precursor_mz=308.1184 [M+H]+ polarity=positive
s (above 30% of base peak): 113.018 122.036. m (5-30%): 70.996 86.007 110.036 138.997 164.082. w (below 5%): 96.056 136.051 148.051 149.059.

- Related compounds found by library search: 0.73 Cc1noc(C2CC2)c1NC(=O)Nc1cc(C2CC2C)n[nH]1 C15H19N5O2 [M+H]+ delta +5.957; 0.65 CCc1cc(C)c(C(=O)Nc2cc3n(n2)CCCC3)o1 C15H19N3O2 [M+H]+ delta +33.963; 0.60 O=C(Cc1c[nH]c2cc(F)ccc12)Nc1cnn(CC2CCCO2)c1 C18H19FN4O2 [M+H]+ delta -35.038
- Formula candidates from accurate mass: C8H20F2N3O5P (+0.8 ppm), C13H17N5O2S (+2.7 ppm), C20H18ClN (-5.4 ppm), C17H19ClFNO (-9.1 ppm), C10H13N9O3 (-9.8 ppm); 41 CHNOPSFCl formulas within 10 ppm
- Which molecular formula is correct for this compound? C13H17N5O2S
- Assigned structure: COCc1csc(NC(=O)Nc2cc(C3CC3C)n[nH]2)n1
- Instrument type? Bruker timsTOF Pro 2
- CE: 60 eV
- CCS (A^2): 175.7
